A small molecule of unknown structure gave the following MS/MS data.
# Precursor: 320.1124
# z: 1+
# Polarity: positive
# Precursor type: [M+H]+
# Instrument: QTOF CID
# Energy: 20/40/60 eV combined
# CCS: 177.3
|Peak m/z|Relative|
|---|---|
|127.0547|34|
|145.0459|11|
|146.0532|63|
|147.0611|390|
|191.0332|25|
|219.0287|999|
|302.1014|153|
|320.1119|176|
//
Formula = C17H18FNO2S
Smiles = Cc1cc(C(=O)N2CCC(C)(O)C2)sc1-c1ccc(F)cc1
